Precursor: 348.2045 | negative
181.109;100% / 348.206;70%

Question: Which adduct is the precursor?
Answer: [M-H]-
Question: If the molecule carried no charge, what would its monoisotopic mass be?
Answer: 349.2114
Question: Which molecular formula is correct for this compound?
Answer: C17H27N5O3
Question: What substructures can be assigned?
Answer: amide, piperidine, morpholine
Question: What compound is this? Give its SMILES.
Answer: CCc1n[nH]c(C2CN(C(=O)CC3CCCCN3C(C)=O)CCO2)n1
Question: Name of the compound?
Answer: 2-(1-acetylpiperidin-2-yl)-1-[2-(3-ethyl-1H-1,2,4-triazol-5-yl)morpholin-4-yl]ethan-1-one
Question: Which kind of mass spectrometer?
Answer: Bruker timsTOF Pro 2
Question: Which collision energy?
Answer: 20 eV
Question: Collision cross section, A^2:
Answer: 183.5
